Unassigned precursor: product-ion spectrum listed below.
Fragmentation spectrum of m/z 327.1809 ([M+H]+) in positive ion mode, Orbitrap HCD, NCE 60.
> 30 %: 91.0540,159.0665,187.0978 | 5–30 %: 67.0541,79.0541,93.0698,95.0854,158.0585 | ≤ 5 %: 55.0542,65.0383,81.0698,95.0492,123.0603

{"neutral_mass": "326.1743", "precursor_ion": "C18H23N4O2+", "formula": "C18H22N4O2", "rdbe": "10", "groups": "amide; nitrile; benzene ring; imidazole", "smiles": "CCn1c(NC(=O)CCC2CCOCC2)nc2cc(C#N)ccc21"}
